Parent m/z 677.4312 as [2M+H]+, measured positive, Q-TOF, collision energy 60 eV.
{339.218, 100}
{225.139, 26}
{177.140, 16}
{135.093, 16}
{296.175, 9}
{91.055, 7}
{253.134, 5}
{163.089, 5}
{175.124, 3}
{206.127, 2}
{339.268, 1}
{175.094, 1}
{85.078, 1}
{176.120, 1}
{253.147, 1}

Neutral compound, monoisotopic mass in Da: 338.2107. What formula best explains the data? C20H26N4O. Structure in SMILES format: O=C(Cc1cnn2c1CCCC2)N1CCN(Cc2ccccc2)CC1. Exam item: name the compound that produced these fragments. 1-(4-benzylpiperazin-1-yl)-2-{4H,5H,6H,7H-pyrazolo[1,5-a]pyridin-3-yl}ethan-1-one.
